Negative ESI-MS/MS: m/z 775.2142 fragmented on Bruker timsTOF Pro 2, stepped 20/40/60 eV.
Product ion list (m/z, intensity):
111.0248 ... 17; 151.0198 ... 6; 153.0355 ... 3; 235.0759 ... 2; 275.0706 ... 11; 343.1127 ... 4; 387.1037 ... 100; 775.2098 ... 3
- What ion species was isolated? [2M-H]-
- Exact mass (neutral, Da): 388.1104
- Identify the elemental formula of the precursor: C32H41F2N4O12S2-
- Exercise: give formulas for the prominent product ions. 151.0198 C8H4FO2-, 111.0248 C6H4FO-
- Determine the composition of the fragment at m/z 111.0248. C6H4FO-
- What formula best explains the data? C16H21FN2O6S
- Rings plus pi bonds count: 7
- Substructures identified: carboxylic acid, amide, sulfonamide, benzene ring, piperidine, aryl fluoride
- SMILES: CS(=O)(=O)N1CCC(N(CC(=O)O)C(=O)COc2ccc(F)cc2)CC1
